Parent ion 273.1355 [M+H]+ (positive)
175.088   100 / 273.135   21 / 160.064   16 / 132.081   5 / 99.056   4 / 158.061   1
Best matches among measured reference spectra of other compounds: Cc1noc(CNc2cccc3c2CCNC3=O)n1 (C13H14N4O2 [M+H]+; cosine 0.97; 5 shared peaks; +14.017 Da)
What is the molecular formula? C14H16N4O2
Peak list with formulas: 175.088 C10H11N2O+; 160.064 C9H8N2O+; 132.081 C9H10N+; 99.056 C4H7N2O+
rdbe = 9
Contained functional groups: lactam; aniline nitrogen; benzene ring
Deduced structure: c1cc(NCc2nc(CC)no2)c2c(c1)C(=O)NCC2
Structure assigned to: 5-{[(3-ethyl-1,2,4-oxadiazol-5-yl)methyl]amino}-1,2,3,4-tetrahydroisoquinolin-1-one
Which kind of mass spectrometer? Bruker timsTOF Pro 2
CE: 20 eV
CCS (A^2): 167.7
